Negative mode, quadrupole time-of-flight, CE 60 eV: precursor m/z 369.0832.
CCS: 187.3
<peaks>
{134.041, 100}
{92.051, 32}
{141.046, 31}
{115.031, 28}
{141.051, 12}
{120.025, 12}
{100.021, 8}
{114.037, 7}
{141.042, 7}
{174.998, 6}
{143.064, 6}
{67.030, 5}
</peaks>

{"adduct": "[M-H]-", "neutral_mass": "370.0900", "formula": "C18H15FN4O2S", "fragments": "141.046 C9H5N2-; 134.041 C8H5FN-; 120.025 C7H3FN-; 67.030 C3H3N2-", "groups": "nitrile, sulfonamide, benzene ring, imidazole, aryl fluoride", "smiles": "N#Cc1ccc(CS(=O)(=O)NCc2ccccc2-n2ccnc2)c(F)c1"}
